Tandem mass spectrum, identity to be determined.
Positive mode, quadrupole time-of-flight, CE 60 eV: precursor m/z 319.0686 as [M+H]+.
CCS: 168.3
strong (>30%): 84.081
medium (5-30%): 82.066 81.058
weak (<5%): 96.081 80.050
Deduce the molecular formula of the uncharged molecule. C13H16ClFN2O2S. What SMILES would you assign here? c1(F)cc(Cl)ccc1S(=O)(=O)N1CCN2CCCC2C1.
